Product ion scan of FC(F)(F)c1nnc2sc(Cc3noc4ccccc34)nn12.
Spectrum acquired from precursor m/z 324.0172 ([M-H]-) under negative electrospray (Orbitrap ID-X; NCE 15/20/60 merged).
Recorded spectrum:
tall: 205.9872, 167.9843, 118.0294 [C7H4NO-], 57.9753
medium: 324.0155 [C12H5F3N5OS-], 272.0103, 229.0182, 204.9794 [C5F3N4S-], 192.9793 [C4F3N4S-], 166.9764, 138.9708, 81.9754, 66.0095
short: 161.0079, 150.9709, 136.0127, 120.0453, 68.9953 [CF3-], 65.0142, 41.9983
